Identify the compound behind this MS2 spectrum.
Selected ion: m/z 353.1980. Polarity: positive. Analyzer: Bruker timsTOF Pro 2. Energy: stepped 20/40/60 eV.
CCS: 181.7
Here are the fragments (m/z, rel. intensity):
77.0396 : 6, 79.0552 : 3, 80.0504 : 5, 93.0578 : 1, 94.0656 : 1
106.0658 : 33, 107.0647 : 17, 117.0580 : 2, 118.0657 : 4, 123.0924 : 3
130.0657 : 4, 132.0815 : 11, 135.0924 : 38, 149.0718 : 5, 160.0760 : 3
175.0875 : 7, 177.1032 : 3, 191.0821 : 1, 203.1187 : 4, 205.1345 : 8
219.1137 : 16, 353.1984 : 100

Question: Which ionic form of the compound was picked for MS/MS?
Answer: [M+H]+
Question: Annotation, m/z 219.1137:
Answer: C12H15N2O2+
Question: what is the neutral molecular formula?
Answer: C20H24N4O2
Question: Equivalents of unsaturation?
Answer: 11
Question: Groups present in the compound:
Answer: amide; lactam; pyridine
Question: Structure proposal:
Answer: CCN1C(=O)CCC(C(=O)NCc2ccc(C)nc2)C1c1ccncc1
